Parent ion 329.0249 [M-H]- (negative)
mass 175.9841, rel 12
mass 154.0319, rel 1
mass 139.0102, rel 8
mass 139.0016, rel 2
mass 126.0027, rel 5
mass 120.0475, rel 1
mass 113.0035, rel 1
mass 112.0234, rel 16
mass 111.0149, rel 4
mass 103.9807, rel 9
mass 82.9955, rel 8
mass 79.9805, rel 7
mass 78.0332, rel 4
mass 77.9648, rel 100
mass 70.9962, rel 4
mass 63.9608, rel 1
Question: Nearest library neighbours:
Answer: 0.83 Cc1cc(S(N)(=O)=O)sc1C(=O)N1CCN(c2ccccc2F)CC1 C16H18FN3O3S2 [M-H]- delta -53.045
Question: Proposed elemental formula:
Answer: C10H13F3N2O3S2
Question: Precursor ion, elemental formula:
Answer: C10H12F3N2O3S2-
Question: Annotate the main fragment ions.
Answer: 175.9841 C5H6NO2S2-, 79.9805 H2NO2S-, 77.9648 NO2S-
Question: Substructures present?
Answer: amide; sulfonamide; thiophene; trifluoromethyl
Question: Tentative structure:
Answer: Cc1cc(S(N)(=O)=O)sc1C(=O)N(C)CCC(F)(F)F
Question: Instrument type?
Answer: Bruker timsTOF Pro 2
Question: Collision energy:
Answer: 60 eV
Question: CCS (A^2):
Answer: 171.7
